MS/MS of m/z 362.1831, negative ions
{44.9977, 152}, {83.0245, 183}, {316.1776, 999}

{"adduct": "[M+HCOO]-", "candidate_formulas": "C16H23N5O2 (-0.9 ppm), C13H27ClF3N3 (+1.1 ppm), C8H25ClFN9O (-1.8 ppm), C11H24ClN9 (+1.8 ppm), C11H23F4N5O (+3.2 ppm); 9 CHNOPSFCl formulas within 5 ppm", "formula": "C16H23N5O2", "rdbe": "8", "smiles": "Cc1nc(C(C)(C)NC(=O)c2cc(C3CCCCC3)[nH]n2)no1", "instrument": "Orbitrap ID-X", "collision_energy": "NCE 15%"}
